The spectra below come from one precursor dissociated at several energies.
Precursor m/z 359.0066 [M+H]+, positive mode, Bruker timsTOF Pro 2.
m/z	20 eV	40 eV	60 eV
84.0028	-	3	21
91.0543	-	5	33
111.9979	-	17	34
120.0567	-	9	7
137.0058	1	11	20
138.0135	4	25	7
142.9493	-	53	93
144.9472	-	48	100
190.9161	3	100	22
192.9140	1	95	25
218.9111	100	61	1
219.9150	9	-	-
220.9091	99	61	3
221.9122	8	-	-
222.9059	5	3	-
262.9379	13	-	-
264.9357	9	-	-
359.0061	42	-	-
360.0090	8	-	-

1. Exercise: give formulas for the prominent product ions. 262.9379 C8H8BrO3S+; 218.9111 C6H4BrO2S+; 190.9161 C5H4BrOS+; 142.9493 C5H4Br+; 138.0135 C7H6OS+; 137.0058 C7H5OS+; 91.0543 C7H7+
2. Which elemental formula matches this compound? C13H15BrN2O3S
3. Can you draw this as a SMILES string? CCOc1ccc(Br)cc1S(=O)(=O)n1nc(C)cc1C
